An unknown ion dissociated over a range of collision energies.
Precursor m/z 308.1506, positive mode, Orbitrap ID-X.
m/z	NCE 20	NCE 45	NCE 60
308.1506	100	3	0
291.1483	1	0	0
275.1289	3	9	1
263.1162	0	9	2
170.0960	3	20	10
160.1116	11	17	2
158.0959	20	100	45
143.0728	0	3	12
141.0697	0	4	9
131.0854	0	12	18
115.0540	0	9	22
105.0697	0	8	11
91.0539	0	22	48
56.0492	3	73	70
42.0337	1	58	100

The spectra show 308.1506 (C17H18N5O+) as the strongest signal at low energy, with 42.0337 (C2H4N+) taking its place at high energy.
1. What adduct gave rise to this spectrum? [M+H]+
2. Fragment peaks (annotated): 160.1116 C11H14N+, 158.0959 C11H12N+, 143.0728 C10H9N+, 131.0854 C10H11+, 115.0540 C9H7+, 105.0697 C8H9+, 91.0539 C7H7+, 56.0492 C3H6N+
3. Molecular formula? C17H17N5O
4. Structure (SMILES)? c1ccc(C2(c3nc(-c4ccncn4)no3)CCNCC2)cc1
